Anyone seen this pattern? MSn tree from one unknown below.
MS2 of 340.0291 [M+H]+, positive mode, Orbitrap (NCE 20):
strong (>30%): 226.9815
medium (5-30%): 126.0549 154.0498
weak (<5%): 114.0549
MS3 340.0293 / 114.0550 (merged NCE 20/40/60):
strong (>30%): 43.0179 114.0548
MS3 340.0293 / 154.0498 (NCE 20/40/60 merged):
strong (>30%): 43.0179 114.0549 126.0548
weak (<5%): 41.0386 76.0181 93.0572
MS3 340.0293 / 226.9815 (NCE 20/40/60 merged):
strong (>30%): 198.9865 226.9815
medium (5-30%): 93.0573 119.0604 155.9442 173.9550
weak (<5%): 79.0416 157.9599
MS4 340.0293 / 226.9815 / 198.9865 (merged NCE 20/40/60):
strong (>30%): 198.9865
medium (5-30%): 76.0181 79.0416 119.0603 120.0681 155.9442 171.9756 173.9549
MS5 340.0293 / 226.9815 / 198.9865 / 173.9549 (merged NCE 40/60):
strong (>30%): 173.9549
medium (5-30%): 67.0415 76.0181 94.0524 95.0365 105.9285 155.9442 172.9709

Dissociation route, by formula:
C13H15BrN3O3+, minus C8H7BrN2O gives C5H8NO2+
C13H15BrN3O3+, minus C6H7BrN2 gives C7H8NO3+
C13H15BrN3O3+, minus C5H7NO2 gives C8H8BrN2O+, minus CO gives C7H8BrN2+
Empirical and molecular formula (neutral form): C13H14BrN3O3. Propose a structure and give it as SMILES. Cc1cc(COCC(=O)N(C)c2ccc(Br)cn2)no1.
